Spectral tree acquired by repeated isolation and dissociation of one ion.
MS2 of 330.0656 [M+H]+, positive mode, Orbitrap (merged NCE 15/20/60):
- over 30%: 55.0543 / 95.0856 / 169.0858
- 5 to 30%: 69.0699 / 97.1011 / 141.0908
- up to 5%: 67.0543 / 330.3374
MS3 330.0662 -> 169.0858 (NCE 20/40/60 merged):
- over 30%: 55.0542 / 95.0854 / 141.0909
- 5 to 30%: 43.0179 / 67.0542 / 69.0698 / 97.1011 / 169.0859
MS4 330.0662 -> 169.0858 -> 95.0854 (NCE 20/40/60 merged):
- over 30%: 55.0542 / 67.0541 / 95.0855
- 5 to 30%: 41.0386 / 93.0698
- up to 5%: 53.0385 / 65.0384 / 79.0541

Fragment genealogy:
C15H18Cl2NO3+ -(C6H5Cl2N)-> C9H13O3+ -(C2H2O3)-> C7H11+
1. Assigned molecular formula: C15H17Cl2NO3
2. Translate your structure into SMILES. CC1CC(CC(C)C(=O)Nc2cc(Cl)ccc2Cl)C(=O)O1
